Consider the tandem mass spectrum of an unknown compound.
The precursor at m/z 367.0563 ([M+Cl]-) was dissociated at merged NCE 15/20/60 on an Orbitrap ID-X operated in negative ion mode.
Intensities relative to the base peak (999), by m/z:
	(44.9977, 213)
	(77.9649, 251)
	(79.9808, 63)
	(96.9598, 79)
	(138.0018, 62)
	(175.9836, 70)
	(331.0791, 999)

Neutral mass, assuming [M+Cl]-: 367.0563 - 34.9694 = 332.0869 Da.
Of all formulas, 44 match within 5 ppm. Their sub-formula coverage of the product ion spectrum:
C11H14F2N6O2S +0.6 ppm, 95%
C12H18FN4O2PS -0.9 ppm, 95%
C13H20N2O4S2 +1.4 ppm, 96%
m/z 96.9598: HO4S- (C13H20N2O4S2); unassigned (C11H14F2N6O2S).
Final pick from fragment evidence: C13H20N2O4S2, at +1.4 ppm, RDBE 5.
Taking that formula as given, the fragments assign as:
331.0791 C13H19N2O4S2-, loss of hydrogen chloride (ClH)
96.9598 HO4S-, loss of C13H19ClN2S
79.9808 H2NO2S-, loss of C13H18ClNO2S
77.9649 NO2S-, loss of C13H20ClNO2S
Each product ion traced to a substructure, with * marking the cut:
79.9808 *S(N)(=O)=O
77.9649 *S(N)(=O)=O
So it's Cc1cc(S(N)(=O)=O)sc1C(=O)N(C)CC1CCCOC1, which fits C13H20N2O4S2.
